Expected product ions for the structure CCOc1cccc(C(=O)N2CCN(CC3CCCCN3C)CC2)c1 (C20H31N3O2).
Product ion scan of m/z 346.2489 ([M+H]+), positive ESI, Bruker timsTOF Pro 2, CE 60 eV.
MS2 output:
| mass | relative abundance | assignment |
| ---: | ---: | ---: |
| 112.112 | 100 | C7H14N+ |
| 84.081 | 10 | C5H10N+ |
| 70.065 | 10 | C4H8N+ |
| 81.070 | 5 | C6H9+ |
| 121.065 | 3 | C8H9O+ |
| 79.054 | 3 | C6H7+ |
| 77.039 | 3 | C6H5+ |
| 149.060 | 2 | C9H9O2+ |
| 82.065 | 2 | C5H8N+ |
Collision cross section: 184.5
